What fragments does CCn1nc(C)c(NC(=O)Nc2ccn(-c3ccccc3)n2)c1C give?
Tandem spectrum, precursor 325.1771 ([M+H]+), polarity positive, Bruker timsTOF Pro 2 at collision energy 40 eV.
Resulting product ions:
m/z:166.098; h:1.00 | m/z:160.088; h:0.46 | m/z:138.067; h:0.33 | m/z:133.076; h:0.07 | m/z:95.061; h:0.06 | m/z:186.067; h:0.06 | m/z:143.061; h:0.06 | m/z:140.119; h:0.06
Ion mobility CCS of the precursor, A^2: 183.4
